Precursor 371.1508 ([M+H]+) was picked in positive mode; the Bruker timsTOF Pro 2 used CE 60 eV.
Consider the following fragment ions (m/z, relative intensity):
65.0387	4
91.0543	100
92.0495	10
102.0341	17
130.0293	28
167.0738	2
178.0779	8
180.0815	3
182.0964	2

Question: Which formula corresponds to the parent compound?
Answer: C22H18N4O2
Question: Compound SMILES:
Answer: O=C(NCc1ccccn1)c1nn(Cc2ccccc2)c(=O)c2ccccc12
